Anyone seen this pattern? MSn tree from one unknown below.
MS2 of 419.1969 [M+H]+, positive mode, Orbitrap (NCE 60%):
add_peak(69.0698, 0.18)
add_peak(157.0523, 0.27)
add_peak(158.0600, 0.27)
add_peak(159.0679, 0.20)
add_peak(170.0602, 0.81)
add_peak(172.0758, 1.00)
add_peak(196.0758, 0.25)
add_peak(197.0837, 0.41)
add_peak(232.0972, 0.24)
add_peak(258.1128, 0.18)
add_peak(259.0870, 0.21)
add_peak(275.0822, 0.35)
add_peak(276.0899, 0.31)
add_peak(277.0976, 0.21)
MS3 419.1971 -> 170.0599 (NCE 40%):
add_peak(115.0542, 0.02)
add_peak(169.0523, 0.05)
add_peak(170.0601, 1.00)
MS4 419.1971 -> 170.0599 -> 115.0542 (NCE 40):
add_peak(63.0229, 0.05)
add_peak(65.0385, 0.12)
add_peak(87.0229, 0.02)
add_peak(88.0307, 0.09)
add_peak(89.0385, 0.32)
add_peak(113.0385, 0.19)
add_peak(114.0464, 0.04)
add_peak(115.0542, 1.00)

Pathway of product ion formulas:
C25H27N2O4+ -(C14H19NO3)-> C11H8NO+ -(C2HNO)-> C9H7+
Formula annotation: C25H26N2O4. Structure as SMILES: CCN1C(=CC=Cc2oc3ccccc3[n+]2CCCCCC(=O)[O-])Oc2ccccc21. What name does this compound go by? CY2.
